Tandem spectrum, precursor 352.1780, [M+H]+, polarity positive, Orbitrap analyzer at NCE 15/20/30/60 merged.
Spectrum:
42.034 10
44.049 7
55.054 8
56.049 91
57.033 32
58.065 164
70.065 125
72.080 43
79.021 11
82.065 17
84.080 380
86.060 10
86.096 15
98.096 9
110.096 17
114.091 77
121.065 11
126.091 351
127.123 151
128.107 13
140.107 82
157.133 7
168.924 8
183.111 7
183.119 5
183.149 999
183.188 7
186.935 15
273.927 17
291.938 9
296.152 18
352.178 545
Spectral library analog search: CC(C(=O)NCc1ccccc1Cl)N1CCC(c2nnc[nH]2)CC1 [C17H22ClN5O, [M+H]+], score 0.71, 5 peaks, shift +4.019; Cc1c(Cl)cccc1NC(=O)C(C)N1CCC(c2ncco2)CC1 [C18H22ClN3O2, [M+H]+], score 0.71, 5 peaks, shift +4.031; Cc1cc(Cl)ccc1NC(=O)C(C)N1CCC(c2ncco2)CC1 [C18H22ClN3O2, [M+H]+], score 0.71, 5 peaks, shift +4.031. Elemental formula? C18H26ClN3O2. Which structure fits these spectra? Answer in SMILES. CCC(=O)N1CCCN(C(C)C(=O)Nc2cccc(Cl)c2C)CC1.
